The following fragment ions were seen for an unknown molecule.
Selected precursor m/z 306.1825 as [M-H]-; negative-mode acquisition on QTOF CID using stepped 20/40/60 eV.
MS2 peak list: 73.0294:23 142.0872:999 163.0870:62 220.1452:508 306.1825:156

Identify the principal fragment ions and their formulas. 220.1452 C12H18N3O-, 163.0870 C9H11N2O-, 142.0872 C7H12NO2-. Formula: C16H25N3O3. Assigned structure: Cc1nn(C)c(C)c1CCC(=O)N(CC(C)C(=O)O)C1CC1.
